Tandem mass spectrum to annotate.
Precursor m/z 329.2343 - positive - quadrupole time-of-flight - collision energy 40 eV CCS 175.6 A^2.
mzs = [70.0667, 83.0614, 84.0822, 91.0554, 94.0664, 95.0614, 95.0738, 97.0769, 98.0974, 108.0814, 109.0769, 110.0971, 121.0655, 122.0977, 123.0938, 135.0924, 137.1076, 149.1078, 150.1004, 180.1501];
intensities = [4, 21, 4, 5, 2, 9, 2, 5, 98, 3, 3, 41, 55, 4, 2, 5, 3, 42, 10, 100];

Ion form [M+H]+; neutral M computed as 329.2343 - 1.0073 = 328.2270.
How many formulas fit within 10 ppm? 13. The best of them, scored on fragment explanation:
C16H29FN4O2 -1.3 ppm, 98%
C19H28N4O +2.2 ppm, 98%
C17H33N2O2P -2.9 ppm, 98%
C12H25FN10 +6.9 ppm, 98%
C16H32N4OS -8.1 ppm, 98%
Fragment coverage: C19H28N4O equals C12H25FN10. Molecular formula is C19H28N4O (+2.2 ppm, RDBE 8).
Product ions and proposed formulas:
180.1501 C10H18N3+, loss of C9H11NO
149.1078 C9H13N2+, loss of C10H16N2O
121.0655 C8H9O+, loss of C11H20N4
110.0971 C7H12N+, loss of C12H17N3O
98.0974 C6H12N+, loss of C13H17N3O
Conclusion: [(3-methoxyphenyl)methyl]({[(2R,3S)-1-methyl-2-(1-methyl-1H-imidazol-5-yl)piperidin-3-yl]methyl})amine, C19H28N4O, COc1cccc(CNCC2CCCN(C)C2c2cncn2C)c1.
